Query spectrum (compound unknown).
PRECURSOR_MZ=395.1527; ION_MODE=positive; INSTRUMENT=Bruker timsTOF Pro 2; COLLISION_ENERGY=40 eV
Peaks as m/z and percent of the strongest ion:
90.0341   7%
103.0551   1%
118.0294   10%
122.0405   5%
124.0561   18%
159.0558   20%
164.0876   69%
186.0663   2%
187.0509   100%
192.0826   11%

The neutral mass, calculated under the [M+H]+ assumption, is 395.1527 - 1.0073 = 394.1454 Da.
Mass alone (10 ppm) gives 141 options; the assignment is C21H19FN4O3, error +3.3 ppm, RDBE 14.
Breaking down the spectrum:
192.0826 C11H11FNO+, loss of C10H9N3O2
164.0876 C10H11FN+, loss of C11H9N3O3
159.0558 C9H7N2O+, loss of C12H13FN2O2
124.0561 C7H7FN+, loss of C14H13N3O3
122.0405 C7H5FN+, loss of C14H15N3O3
90.0341 C6H4N+, loss of C15H16FN3O3
Which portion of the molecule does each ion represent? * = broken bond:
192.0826 *C1CCCN(c2ccccc2F)C1=O
159.0558 *c1cccc(-c2nnc(C)o2)c1
124.0561 *CN(*)c1ccccc1F
122.0405 *CN(*)c1ccccc1F
The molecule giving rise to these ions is Cc1nnc(-c2cccc(C(=O)NC3CCCN(c4ccccc4F)C3=O)c2)o1 (C21H19FN4O3).
